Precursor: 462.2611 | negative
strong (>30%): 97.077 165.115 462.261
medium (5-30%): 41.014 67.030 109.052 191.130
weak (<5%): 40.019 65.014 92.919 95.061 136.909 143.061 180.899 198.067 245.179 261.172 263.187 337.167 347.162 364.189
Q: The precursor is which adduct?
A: [M-H]-
Q: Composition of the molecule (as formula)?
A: C25H33N7O2
Q: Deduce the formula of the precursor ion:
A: C25H32N7O2-
Q: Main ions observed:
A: 347.162 C19H19N6O-, 191.130 C10H15N4-, 165.115 C8H13N4-, 67.030 C3H3N2-
Q: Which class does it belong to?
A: Organoheterocyclic compounds > Azoles > Imidazoles
Q: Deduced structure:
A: CCCCNc1ncc(C(=O)NCc2ccc(-n3ccnc3)cc2)c(NC2CCC(O)CC2)n1
Q: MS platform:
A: Orbitrap ID-X, MSn scans merged into one pseudo-MS2
Q: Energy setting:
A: NCE 20/40/45/60 merged
